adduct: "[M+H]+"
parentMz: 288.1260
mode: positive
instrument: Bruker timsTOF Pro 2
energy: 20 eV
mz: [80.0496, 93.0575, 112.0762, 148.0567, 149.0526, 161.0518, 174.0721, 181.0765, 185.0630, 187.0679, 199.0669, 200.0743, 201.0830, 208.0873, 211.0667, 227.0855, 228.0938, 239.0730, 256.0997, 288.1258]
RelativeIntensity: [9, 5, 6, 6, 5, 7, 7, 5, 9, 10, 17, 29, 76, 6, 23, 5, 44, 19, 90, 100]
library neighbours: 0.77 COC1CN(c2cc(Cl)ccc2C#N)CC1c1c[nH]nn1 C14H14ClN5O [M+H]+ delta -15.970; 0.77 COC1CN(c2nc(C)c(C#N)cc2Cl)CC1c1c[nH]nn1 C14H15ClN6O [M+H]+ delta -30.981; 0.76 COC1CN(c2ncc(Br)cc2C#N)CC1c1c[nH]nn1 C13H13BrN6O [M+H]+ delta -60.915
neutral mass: 287.1182
formula: C14H14FN5O
neutral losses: CH4O (methanol) to 256.0997
smiles: c1(F)cccc(N2CC(OC)C(c3c[nH]nn3)C2)c1C#N
